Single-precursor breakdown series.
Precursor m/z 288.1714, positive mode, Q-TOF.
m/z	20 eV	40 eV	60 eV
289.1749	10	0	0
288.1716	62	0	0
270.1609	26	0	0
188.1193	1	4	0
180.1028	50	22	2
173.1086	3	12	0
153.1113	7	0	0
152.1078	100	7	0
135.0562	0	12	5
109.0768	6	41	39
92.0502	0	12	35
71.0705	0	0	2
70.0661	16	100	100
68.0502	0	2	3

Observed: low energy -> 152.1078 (C9H14NO+) base peak; high energy -> 70.0661 (C4H8N+) base peak.
Adduct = [M+H]+
Fragments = 270.1609 C16H20N3O+, 180.1028 C10H14NO2+, 173.1086 C11H13N2+, 152.1078 C9H14NO+, 135.0562 C7H7N2O+, 109.0768 C6H9N2+, 92.0502 C6H6N+, 70.0661 C4H8N+
Formula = C16H21N3O2
Smiles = Cc1cccc(NC(=O)C2CCCN2C(=O)CC2CC2)n1
